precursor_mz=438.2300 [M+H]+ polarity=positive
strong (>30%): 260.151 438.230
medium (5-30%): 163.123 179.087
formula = C24H28FN5O2
fragments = 260.151 C13H18N5O+, 179.087 C11H12FO+
rdbe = 13
smiles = C(=O)(Cc1c(C)nn(-c2nc(C)cc(C)n2)c1C)NC1(c2ccc(F)cc2)CCOCC1
instrument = Orbitrap ID-X
collision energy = NCE 20
